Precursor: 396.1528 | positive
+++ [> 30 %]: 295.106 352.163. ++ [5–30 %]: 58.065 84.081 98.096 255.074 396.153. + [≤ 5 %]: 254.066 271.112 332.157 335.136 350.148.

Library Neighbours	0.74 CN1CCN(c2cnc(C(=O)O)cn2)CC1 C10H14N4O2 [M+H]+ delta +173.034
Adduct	[M+H]+
Formula	C19H20F3N3O3
Smiles	c1(F)c(F)c(N2CC(C)NC(C)C2)c(F)c2c1c(=O)c(C(=O)O)cn2C1CC1
Name	Orbifloxacin
Instrument	Orbitrap ID-X
Collision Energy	30% (normalized)
